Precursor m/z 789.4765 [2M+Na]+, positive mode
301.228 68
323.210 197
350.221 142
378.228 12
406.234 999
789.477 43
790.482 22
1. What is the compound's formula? C20H29N7O
2. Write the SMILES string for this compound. CC(C)(C(=O)NCC12CCCC1CN(c1ccc3nnnn3n1)C2)C1CCC1
3. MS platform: Bruker timsTOF Pro 2
4. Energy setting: 20/40/60 eV combined
5. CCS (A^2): 269.7
